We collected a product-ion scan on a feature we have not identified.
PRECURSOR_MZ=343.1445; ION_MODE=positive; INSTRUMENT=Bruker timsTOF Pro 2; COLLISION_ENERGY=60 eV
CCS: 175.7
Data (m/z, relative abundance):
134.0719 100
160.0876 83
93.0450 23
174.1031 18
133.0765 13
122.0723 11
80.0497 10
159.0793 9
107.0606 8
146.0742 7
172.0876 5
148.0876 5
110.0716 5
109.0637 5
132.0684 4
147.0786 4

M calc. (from [M+H]+): 343.1445 - 1.0073 = 342.1372 Da
Searched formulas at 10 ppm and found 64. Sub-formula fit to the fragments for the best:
C15H18N8S -0.8 ppm, 100%
C22H18N2O2 +1.2 ppm, 100%
C14H22N4O4S +3.1 ppm, 100%
C17H19ClN6 +3.7 ppm, 100%
Fragment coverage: C14H22N4O4S equals C15H18N8S. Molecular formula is C14H22N4O4S (+3.1 ppm, RDBE 6).
Going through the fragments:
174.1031 C10H12N3+, loss of C4H11NO4S
160.0876 C9H10N3+, loss of C5H13NO4S
134.0719 C7H8N3+, loss of C7H15NO4S
133.0765 C8H9N2+, loss of C6H14N2O4S
93.0450 C5H5N2+, loss of C9H18N2O4S
Rough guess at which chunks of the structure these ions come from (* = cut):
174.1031 *CC1CC(*)CN1c1cc(C)ncn1
160.0876 *C1CC(*)N(c2cc(C)ncn2)C1
93.0450 *c1cc(C)ncn1
Name: N-{[(2S,4S)-4-methoxy-1-(6-methylpyrimidin-4-yl)pyrrolidin-2-yl]methyl}oxetane-3-sulfonamide; Formula: C14H22N4O4S; SMILES: COC1CC(CNS(=O)(=O)C2COC2)N(c2cc(C)ncn2)C1
